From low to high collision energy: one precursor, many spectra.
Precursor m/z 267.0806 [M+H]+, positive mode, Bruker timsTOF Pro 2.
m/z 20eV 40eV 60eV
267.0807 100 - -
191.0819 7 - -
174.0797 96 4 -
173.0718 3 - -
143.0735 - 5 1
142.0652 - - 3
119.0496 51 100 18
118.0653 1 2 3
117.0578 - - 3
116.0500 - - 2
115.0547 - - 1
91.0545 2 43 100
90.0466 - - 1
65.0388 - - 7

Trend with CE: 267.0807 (C12H15N2O3S+) dominant early, 91.0545 (C7H7+) dominant late.
Key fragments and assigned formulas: 174.0797 C10H10N2O+, 91.0545 C7H7+
Composition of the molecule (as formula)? C12H14N2O3S
Translate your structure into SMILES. CCS(=O)(=O)Cc1noc(-c2cccc(C)c2)n1
